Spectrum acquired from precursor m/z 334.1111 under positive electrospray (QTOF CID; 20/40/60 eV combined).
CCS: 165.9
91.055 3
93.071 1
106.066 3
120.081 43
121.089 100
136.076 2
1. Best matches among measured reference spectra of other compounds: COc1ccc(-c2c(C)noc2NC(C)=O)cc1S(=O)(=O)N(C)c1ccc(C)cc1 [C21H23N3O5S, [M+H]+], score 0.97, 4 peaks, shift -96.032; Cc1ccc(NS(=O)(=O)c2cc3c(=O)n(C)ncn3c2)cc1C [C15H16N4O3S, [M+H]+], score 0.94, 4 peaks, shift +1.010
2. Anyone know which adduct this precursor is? [M+H]+
3. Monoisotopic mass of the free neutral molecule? 333.1035
4. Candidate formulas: C17H19NO4S (+1.0 ppm), C17H17ClFN3O (-1.8 ppm), C13H18F2N3O3P (-4.7 ppm), C18H20FNS2 (+5.1 ppm); 66 CHNOPSFCl formulas within 10 ppm
5. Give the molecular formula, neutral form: C17H19NO4S
6. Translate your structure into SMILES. Cc1cccc(N(C)S(=O)(=O)c2ccc(CCC(=O)O)cc2)c1
